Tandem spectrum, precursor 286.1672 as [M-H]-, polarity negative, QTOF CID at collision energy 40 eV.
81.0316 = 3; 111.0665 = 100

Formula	C15H21N5O
Precursor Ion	C15H20N5O-
Rdbe	8
Name	1-[1-(2,3-dimethylphenyl)ethyl]-3-methyl-3-[(4H-1,2,4-triazol-3-yl)methyl]urea
Smiles	Cc1cccc(C(C)NC(=O)N(C)Cc2nnc[nH]2)c1C
